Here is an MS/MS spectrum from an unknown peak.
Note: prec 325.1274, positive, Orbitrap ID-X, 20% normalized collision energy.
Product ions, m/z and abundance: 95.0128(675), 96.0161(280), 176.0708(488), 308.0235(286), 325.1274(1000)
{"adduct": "[M+Na]+", "formula": "C15H18N4O3", "name": "N-[(5-cyclopentyl-1,2,4-oxadiazol-3-yl)methyl]-2-cyclopropyl-1,3-oxazole-4-carboxamide", "smiles": "O=C(NCc1noc(C2CCCC2)n1)c1coc(C2CC2)n1"}
